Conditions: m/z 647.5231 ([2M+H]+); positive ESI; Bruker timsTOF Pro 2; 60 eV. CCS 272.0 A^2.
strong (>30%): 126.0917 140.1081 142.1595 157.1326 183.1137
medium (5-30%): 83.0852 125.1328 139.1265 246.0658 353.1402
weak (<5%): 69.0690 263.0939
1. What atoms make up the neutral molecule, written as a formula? C18H33N3O2
2. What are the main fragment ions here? 183.1137 C9H15N2O2+, 157.1326 C8H17N2O+, 142.1595 C9H20N+, 140.1081 C8H14NO+, 126.0917 C7H12NO+
3. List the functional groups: amide; urea
4. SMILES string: CCC1CCCCC1CNC(=O)NC1CCC(C(=O)NC)CC1
5. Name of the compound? 4-({[(2-ethylcyclohexyl)methyl]carbamoyl}amino)-N-methylcyclohexane-1-carboxamide
